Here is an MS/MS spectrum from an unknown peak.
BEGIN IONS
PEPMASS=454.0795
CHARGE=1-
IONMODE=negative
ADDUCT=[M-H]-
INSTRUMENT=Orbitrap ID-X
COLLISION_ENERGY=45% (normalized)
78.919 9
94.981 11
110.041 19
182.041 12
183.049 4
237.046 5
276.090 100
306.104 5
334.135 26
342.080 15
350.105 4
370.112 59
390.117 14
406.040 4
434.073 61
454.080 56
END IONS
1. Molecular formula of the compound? C20H20ClF2N3O3S
2. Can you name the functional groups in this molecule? amide, tertiary amine, aniline nitrogen, sulfonamide, benzene ring, piperazine, pyrrolidine
3. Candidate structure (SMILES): O=C(c1cc(S(=O)(=O)Nc2ccccc2F)c(F)cc1Cl)N1CCN2CCCC2C1
